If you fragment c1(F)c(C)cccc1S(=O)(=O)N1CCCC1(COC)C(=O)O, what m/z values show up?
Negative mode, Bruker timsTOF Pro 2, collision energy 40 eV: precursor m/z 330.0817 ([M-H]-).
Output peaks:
    89.0395,20 "C7H5-"
    108.0378,7 "C7H5F-"
    109.0458,100 "C7H6F-"
    133.0299,19
    154.9971,9 "C7H4FOS-"
    173.0081,6 "C7H6FO2S-"
    310.0773,6 "C14H16NO5S-"
